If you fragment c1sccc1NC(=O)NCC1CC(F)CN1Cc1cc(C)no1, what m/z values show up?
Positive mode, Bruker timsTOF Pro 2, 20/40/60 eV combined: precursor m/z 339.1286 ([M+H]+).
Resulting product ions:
above 30% of base peak: 96.045 197.110 240.115 [C11H15FN3O2+]
5-30%: 100.023 157.079 199.089 214.136 [C10H17FN3O+] 339.129 [C15H20FN4O2S+]
Collision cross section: 177.3
